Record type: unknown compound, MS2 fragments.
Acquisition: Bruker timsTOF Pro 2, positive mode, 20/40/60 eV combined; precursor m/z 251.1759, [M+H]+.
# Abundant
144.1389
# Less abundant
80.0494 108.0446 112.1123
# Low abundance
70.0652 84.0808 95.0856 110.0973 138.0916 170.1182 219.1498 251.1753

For [M+H]+ the neutral molecule weighs 251.1759 - 1.0073 = 250.1686.
There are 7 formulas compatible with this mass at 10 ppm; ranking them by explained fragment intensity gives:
C14H22N2O2 +2.0 ppm, 100%
C11H23FN2O3 -2.6 ppm, 77%
C9H23ClN6 +5.4 ppm, 32%
Looks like C14H22N2O2 is the answer: fragments fit, +2.0 ppm, RDBE 5.
Main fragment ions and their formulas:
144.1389 C8H18NO+, loss of C6H5NO
112.1123 C7H14N+, loss of C7H9NO2
108.0446 C6H6NO+, loss of C8H17NO
80.0494 C5H6N+, loss of C9H17NO2
Interpreted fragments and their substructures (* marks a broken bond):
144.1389 *N1CCCCC(COC)C1
112.1123 *CC1CCCCN(*)C1
108.0446 *C(=O)c1[nH]ccc1C
80.0494 *c1[nH]ccc1C
In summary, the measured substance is COCC1CCCCN(C(=O)c2[nH]ccc2C)C1, of composition C14H22N2O2.
